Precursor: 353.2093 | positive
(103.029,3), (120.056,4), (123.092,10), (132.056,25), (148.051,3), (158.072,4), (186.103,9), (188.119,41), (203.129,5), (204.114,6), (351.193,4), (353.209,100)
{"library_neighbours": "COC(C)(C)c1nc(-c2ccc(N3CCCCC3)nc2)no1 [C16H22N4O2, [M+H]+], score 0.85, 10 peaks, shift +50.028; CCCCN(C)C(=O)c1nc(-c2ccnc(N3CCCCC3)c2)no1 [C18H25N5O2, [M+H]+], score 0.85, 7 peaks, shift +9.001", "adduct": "[M+H]+", "formula": "C19H24N6O", "fragments": "203.129 C11H15N4+; 158.072 C9H8N3+; 123.092 C7H11N2+; 120.056 C6H6N3+; 103.029 C6H3N2+", "groups": "pyridine, piperidine, pyrazole", "smiles": "n1c(-c2ccc(N3CCCCC3)nc2)noc1C(C)c1c(C)n[nH]c1C", "instrument": "Bruker timsTOF Pro 2", "collision_energy": "20/40/60 eV combined", "ccs": "198.5"}
